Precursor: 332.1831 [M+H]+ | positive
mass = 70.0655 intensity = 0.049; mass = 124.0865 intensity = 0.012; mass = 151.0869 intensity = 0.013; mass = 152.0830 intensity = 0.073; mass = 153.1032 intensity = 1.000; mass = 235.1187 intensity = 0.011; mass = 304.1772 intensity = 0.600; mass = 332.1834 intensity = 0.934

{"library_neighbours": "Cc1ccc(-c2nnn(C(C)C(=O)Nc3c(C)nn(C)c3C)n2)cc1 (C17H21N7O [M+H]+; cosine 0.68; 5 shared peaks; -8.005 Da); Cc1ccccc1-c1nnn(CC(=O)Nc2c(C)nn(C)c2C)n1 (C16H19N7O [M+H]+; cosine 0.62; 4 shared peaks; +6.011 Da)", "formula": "C15H21N7O2", "diagnostic_ions": "70.0655 = pyrrolinium (proline/pyrrolidine immonium)", "groups": "amide; tertiary amine; pyridine; pyrrolidine", "smiles": "CN(C)Cc1cc(OC2CCN(C(=O)Cn3cnnn3)C2)ccn1", "instrument": "Bruker timsTOF Pro 2", "collision_energy": "20 eV", "ccs": "168.2"}
